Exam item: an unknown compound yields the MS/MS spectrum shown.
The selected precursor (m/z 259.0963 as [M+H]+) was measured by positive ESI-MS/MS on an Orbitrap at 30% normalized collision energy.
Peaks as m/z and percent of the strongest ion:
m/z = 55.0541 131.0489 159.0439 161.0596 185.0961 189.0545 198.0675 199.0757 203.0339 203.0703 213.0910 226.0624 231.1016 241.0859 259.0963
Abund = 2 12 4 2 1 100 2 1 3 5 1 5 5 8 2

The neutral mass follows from [M+H]+ as 259.0963 - 1.0073 = 258.0890 Da.
Mass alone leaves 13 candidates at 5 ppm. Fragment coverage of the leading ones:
C13H16F2OS +0.1 ppm, 93%
C15H14O4 -0.7 ppm, 100%
C6H16FN4O4P -1.1 ppm, 100%
Parsimony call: C15H14O4 (-0.7 ppm, RDBE 9) beats C6H16FN4O4P, which covers the fragments equally but needs more heteroatom kinds.
Formulas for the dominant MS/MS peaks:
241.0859 C15H13O3+, loss of water (H2O)
231.1016 C14H15O3+, loss of carbon monoxide (CO)
226.0624 C14H10O3+, loss of CH5O
203.0703 C12H11O3+, loss of C3H4O
189.0545 C11H9O3+, loss of C4H6O
159.0439 C10H7O2+, loss of C5H8O2
131.0489 C9H7O+, loss of C6H8O3
Substructures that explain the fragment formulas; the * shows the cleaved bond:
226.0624 *c1ccc2ccc(=O)oc2c1CC(=O)C(=C)C
189.0545 *Cc1c(OC)ccc2ccc(=O)oc12
159.0439 *Cc1c(*)ccc2ccc(=O)oc12
Best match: Murrayone (C15H14O4), SMILES c1cc(=O)oc2c(CC(=O)C(=C)C)c(OC)ccc12
Based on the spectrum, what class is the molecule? Coumarins and derivatives
In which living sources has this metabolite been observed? Murraya gleniei, Murraya paniculata, Murraya exotica
